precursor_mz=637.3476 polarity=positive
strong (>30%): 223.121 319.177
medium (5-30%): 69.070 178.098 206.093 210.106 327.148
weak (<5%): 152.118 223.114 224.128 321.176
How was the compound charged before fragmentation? [2M+H]+
Mass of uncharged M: 318.1692
Provide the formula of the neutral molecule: C16H22N4O3
Proposed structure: CCn1cc(C#N)c(=O)n(CCCNC(=O)C2CCCC2)c1=O
MS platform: Bruker timsTOF Pro 2
Energy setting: 20/40/60 eV combined
Collision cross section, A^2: 247.4
